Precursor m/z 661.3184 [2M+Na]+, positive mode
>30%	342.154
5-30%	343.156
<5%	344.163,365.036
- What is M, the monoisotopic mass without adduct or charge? 319.1644
- Assigned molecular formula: C15H21N5O3
- Precursor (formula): C30H42N10NaO6+
- Instrument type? Bruker timsTOF Pro 2
- Which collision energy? 60 eV
- Collision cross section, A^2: 249.6
